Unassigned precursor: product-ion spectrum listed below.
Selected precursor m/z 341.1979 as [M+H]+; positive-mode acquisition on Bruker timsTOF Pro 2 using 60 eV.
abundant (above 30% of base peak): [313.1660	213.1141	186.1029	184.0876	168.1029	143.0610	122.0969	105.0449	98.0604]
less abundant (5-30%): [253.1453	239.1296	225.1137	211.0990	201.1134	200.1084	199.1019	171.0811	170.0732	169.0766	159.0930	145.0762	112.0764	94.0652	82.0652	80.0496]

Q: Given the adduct [M+H]+, what is the neutral mass? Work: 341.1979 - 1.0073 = 340.1906 Da.
Filtering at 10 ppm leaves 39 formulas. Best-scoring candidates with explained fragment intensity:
C19H24N4O2 +2.1 ppm, 100%
C17H29N2O3P -2.8 ppm, 88%
C15H20N10 +9.9 ppm, 92%
In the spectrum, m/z 112.0764 is attributed to C6H10NO+ from C19H24N4O2, which C15H20N10 cannot reproduce.
Selected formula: C19H24N4O2 (error +2.1 ppm, RDBE 10).
Taking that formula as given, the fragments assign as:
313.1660 C17H21N4O2+, loss of ethylene (C2H4)
213.1141 C12H13N4+, loss of C7H12O2
186.1029 C11H12N3+, loss of C8H13NO2
184.0876 C11H10N3+, loss of C8H15NO2
143.0610 C9H7N2+, loss of C10H18N2O2
105.0449 C6H5N2+, loss of C13H20N2O2
98.0604 C5H8NO+, loss of C14H17N3O
For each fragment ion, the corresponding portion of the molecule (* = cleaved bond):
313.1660 *OC(=O)C1CCN(c2nc(-c3cccnc3)nc(C)c2C)CC1
186.1029 *c1nc(-c2cccnc2)nc(C)c1C
184.0876 *c1nc(-c2cccnc2)nc(C)c1C
105.0449 *c1nc(*)c(C)c(C)n1
Answer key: ethyl 1-[5,6-dimethyl-2-(pyridin-3-yl)pyrimidin-4-yl]piperidine-4-carboxylate (C19H24N4O2); SMILES c1(C)nc(-c2cccnc2)nc(N2CCC(C(=O)OCC)CC2)c1C
